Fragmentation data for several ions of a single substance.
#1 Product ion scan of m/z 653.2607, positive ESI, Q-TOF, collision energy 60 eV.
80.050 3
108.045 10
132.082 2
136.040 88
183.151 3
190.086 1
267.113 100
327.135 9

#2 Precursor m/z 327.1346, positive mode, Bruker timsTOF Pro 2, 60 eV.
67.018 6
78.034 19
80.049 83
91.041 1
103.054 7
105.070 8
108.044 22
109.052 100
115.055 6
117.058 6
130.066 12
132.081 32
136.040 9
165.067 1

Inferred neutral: 326.1267 from 653.2607 as [2M+H]+, 326.1273 from 327.1346 as [M+H]+
{"formula": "C18H18N2O4", "fragments": "from the [M+H]+ precursor, 132.081 C9H10N+; 109.052 C6H7NO+; 108.044 C6H6NO+; 80.049 C5H6N+; 78.034 C5H4N+", "smiles": "COC(=O)C1c2ccccc2CCN1C(=O)c1ccn(C)c(=O)c1", "name": "methyl 2-(1-methyl-2-oxo-1,2-dihydropyridine-4-carbonyl)-1,2,3,4-tetrahydroisoquinoline-1-carboxylate"}
